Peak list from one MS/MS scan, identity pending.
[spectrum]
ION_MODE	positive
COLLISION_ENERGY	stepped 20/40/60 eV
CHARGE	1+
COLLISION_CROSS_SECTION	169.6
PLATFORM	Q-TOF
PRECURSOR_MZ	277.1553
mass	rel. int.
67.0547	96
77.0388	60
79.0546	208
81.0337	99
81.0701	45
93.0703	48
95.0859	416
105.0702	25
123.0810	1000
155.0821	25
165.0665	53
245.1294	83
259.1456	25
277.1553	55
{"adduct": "[M+H]+", "neutral_mass": "276.1474", "fragments": "123.0810 C8H11O+, 95.0859 C7H11+, 81.0337 C5H5O+, 79.0546 C6H7+, 67.0547 C5H7+", "formula": "C15H20N2O3", "rdbe": "7", "groups": "ester; amide; methoxy", "smiles": "COC(=O)c1[nH]c(C)cc1NC(=O)C1C2CCCCC21"}
